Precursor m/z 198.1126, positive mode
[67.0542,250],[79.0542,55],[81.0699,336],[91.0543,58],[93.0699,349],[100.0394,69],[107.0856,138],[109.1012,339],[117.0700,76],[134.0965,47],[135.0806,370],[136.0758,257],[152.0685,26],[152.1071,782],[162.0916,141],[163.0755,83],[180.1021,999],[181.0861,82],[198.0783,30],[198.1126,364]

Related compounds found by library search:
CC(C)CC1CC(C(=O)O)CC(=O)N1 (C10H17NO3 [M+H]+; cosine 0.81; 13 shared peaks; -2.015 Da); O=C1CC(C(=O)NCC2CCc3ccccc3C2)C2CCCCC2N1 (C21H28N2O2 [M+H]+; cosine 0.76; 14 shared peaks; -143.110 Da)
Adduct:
[M+H]+
Which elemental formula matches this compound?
C10H15NO3
Best-matching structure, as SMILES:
O=C1CC(C(=O)O)C2CCCCC2N1
MS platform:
Orbitrap ID-X
Which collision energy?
30% (normalized)
